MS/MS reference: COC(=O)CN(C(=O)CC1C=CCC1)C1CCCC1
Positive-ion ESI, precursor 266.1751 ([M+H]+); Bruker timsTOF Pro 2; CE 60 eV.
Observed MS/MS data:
|mass|Rel. Int. (%)|Annotation|
|---:|---:|---:|
|67.054|100|C5H7+|
|79.055|65|C6H7+|
|81.070|54|C6H9+|
|65.039|18|C5H5+|
|77.038|12|C6H5+|
|69.070|8|C5H9+|
|90.055|5|C3H8NO2+|
